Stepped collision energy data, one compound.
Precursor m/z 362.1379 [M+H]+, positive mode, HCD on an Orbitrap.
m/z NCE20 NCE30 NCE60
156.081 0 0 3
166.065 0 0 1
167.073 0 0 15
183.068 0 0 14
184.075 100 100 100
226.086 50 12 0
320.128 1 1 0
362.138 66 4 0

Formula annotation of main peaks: 226.086 C14H12NO2+; 184.075 C12H10NO+; 183.068 C12H9NO+; 167.073 C12H9N+
Give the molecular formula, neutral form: C22H19NO4
What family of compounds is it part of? Benzenoids > Benzene and substituted derivatives > Diphenylmethanes
Putative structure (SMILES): CC(=O)Oc1ccc(C(c2ccc(OC(C)=O)cc2)c2ccccn2)cc1
Can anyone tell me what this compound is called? bisacodyl
